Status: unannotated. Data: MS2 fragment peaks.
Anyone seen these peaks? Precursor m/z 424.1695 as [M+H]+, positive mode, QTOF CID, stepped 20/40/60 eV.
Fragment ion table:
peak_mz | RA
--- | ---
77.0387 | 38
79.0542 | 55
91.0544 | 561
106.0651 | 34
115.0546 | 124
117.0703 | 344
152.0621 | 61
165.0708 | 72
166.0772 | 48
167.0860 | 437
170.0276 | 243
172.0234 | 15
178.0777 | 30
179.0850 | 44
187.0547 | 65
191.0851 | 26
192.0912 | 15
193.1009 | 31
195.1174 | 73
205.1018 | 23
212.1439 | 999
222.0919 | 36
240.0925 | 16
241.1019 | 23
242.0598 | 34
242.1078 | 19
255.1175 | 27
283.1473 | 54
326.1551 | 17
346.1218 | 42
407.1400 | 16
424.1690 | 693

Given [M+H]+, one obtains M = 424.1695 - 1.0073 = 423.1622 Da.
Accurate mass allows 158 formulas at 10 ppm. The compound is C23H25N3O3S (+1.3 ppm, 13 rings plus double bonds).
Formulas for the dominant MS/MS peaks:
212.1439 C15H18N+, loss of C8H8N2O3S
195.1174 C15H15+, loss of C8H11N3O3S
170.0276 C7H8NO2S+, loss of C16H18N2O
167.0860 C13H11+, loss of C10H15N3O3S
117.0703 C9H9+, loss of C14H17N3O3S
115.0546 C9H7+, loss of C14H19N3O3S
91.0544 C7H7+, loss of C16H19N3O3S; benzyl/tropylium
Product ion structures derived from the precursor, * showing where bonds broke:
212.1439 *NCCC(c1ccccc1)c1ccccc1
195.1174 *CCC(c1ccccc1)c1ccccc1
170.0276 *Cc1cccc(S(N)(=O)=O)c1
167.0860 *C(c1ccccc1)c1ccccc1
Identified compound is 1-(3,3-diphenylpropyl)-3-[(3-sulfamoylphenyl)methyl]urea; C23H25N3O3S; NS(=O)(=O)c1cccc(CNC(=O)NCCC(c2ccccc2)c2ccccc2)c1
